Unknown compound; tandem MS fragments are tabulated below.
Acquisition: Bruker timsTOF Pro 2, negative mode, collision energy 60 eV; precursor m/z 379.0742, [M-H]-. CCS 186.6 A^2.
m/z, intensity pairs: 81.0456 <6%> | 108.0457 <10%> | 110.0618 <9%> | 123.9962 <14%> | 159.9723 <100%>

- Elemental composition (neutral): C17H18Cl2N4O2
- Structure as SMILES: Cn1nccc1C(=O)N1CCCCC1C(=O)Nc1ccc(Cl)cc1Cl
- Which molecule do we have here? N-(2,4-dichlorophenyl)-1-(1-methyl-1H-pyrazole-5-carbonyl)piperidine-2-carboxamide
